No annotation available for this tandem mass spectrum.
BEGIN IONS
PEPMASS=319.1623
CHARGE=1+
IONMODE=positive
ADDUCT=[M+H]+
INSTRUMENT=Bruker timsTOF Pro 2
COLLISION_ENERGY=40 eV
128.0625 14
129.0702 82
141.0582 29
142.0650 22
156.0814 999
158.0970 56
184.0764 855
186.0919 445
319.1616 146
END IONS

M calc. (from [M+H]+): 319.1623 - 1.0073 = 318.1550 Da
Accurate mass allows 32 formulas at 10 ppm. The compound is C18H20F2N2O (+2.1 ppm, 9 rings plus double bonds).
Breaking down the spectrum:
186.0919 C12H12NO+, loss of C6H9F2N
184.0764 C12H10NO+, loss of C6H11F2N
158.0970 C11H12N+, loss of C7H9F2NO
Bond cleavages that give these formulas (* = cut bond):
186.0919 *C(=O)c1cc2ccc(C)cc2nc1C
184.0764 *C(=O)c1cc2ccc(C)cc2nc1C
158.0970 *c1cc2ccc(C)cc2nc1C
Best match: Cc1ccc2cc(C(=O)N3CCC(F)(F)C(C)C3)c(C)nc2c1 [C18H20F2N2O]
